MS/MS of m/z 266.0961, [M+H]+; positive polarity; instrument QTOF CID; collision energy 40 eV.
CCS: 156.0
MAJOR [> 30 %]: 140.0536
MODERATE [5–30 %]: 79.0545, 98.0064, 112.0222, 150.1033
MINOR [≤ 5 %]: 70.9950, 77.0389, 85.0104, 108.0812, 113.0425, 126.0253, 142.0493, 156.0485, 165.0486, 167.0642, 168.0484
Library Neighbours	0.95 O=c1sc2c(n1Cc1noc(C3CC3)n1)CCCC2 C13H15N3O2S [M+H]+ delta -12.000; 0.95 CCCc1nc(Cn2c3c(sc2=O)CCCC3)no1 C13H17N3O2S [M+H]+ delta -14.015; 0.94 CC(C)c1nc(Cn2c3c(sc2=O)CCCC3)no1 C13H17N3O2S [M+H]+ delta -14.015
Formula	C12H15N3O2S
Fragments	140.0536 C7H10NS+; 112.0222 C5H6NS+; 98.0064 C4H4NS+
Smiles	CCc1nc(Cn2c3c(sc2=O)CCCC3)no1
